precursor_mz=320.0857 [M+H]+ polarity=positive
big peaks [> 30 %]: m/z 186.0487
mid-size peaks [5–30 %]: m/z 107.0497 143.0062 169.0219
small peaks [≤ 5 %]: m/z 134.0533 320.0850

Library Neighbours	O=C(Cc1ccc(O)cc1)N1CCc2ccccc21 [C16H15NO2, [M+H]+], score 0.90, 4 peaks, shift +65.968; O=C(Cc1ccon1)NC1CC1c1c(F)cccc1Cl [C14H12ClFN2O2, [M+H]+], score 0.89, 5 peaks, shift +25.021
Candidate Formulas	C17H15ClFNO2 (+2.8 ppm), C16H15FNO3P (+3.3 ppm), C15H11F6N (-3.6 ppm), C13H19FNO3PS (-7.2 ppm), C7H19ClFN7S2 (-9.9 ppm); 67 CHNOPSFCl formulas within 10 ppm
Formula	C17H15ClFNO2
Fragments	186.0487 C9H10ClFN+; 169.0219 C9H7ClF+; 143.0062 C7H5ClF+; 107.0497 C7H7O+
Smiles	O=C(Cc1ccccc1O)NC1CC1c1ccc(Cl)c(F)c1
Instrument	Bruker timsTOF Pro 2
Collision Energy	20 eV
Ccs	180.1
